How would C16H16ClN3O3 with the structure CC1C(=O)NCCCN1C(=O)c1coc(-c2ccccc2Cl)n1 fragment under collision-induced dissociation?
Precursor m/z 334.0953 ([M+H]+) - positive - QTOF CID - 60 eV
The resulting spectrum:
| mass | height |
| :--- | :--- |
| 123.0003 | 12 |
| 150.0111 | 100 |
| 178.0061 | 22 |
| 205.0174 | 9 |
| 206.0010 | 26 |
